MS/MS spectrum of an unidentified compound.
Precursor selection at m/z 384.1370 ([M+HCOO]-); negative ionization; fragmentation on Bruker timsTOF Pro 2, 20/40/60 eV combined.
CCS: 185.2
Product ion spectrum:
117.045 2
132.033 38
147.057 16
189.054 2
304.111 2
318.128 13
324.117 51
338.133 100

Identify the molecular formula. C16H19F2N3O3. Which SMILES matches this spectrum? COc1cccn2ncc(C(=O)NCC3(O)CCC(F)(F)CC3)c12.
